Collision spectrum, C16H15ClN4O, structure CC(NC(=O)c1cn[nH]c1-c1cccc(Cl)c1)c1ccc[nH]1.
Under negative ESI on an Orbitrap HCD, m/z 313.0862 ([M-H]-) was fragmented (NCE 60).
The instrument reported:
strong (>30%): 41.998 [CNO-] 177.023 [C9H6ClN2-]
medium (5-30%): 220.029 [C10H7ClN3O-]
weak (<5%): 202.018 [C10H5ClN3-]
